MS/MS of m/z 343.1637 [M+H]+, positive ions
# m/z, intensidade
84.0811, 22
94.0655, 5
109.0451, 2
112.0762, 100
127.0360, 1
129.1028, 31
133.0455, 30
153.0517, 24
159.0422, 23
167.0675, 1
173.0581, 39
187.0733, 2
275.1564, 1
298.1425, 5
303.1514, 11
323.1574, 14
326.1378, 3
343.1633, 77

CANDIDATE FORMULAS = C14H22F4N2O3 (-0.7 ppm), C17H21F3N2O2 (+2.7 ppm), C16H23FN2O5 (-7.8 ppm); 57 CHNOPSFCl formulas within 10 ppm
FORMULA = C17H21F3N2O2
FRAGMENTS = 323.1574 C17H21F2N2O2+; 303.1514 C17H20FN2O2+; 298.1425 C16H19F3NO+; 173.0581 C9H8F3+; 159.0422 C8H6F3+; 129.1028 C6H13N2O+; 112.0762 C6H10NO+; 84.0811 C5H10N+
DIAGNOSTIC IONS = 84.0811 = tetrahydropyridinium (piperidine type)
NAME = 1-{3-[4-(trifluoromethyl)phenyl]butanoyl}piperidine-4-carboxamide
SMILES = C(C(=O)N1CCC(C(N)=O)CC1)C(C)c1ccc(C(F)(F)F)cc1
INSTRUMENT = Bruker timsTOF Pro 2
COLLISION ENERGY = stepped 20/40/60 eV
CCS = 179.1
